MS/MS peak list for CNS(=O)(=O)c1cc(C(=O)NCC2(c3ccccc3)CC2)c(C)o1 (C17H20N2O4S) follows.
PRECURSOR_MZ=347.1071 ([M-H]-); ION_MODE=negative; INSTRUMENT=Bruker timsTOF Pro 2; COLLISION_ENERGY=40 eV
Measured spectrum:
| mass/charge | int | annotation |
| :-: | :-: | :-: |
| 63.963 | 17 | O2S- |
| 64.971 | 24 | HO2S- |
| 81.035 | 10 | C5H5O- |
| 93.997 | 100 | CH4NO2S- |
| 110.061 | 3 | C6H8NO- |
| 144.082 | 8 | C10H10N- |
| 254.120 | 4 | C16H16NO2- |
